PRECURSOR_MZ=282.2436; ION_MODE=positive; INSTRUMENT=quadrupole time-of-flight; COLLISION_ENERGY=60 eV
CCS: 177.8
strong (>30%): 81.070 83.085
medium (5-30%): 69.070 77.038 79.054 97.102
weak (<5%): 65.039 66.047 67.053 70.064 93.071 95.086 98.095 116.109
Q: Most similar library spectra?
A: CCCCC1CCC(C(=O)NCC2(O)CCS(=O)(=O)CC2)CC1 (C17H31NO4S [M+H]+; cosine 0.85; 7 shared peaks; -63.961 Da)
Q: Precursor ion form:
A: [M+H]+
Q: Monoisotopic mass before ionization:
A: 281.2355
Q: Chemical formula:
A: C17H31NO2
Q: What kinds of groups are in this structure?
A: amide
Q: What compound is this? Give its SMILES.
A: C1CC(CCCC)CCC1C(=O)NCC1CCCOC1
Q: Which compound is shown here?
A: 4-butyl-N-[(oxan-3-yl)methyl]cyclohexane-1-carboxamide
